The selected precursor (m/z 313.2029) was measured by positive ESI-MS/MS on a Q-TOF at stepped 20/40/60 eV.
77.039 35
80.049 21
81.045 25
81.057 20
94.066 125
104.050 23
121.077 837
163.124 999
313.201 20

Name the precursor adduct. [M+H]+
Possible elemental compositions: C18H24N4O (+2.0 ppm), C14H29FO6 (+2.6 ppm), C18H32S2 (+3.5 ppm), C15H28N4OS (-8.8 ppm); 20 CHNOPSFCl formulas within 10 ppm
Formula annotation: C18H24N4O
2D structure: n1(C(C)C)cc2c(n1)C(NC(=O)c1cc(C)c(C)cn1)CCC2
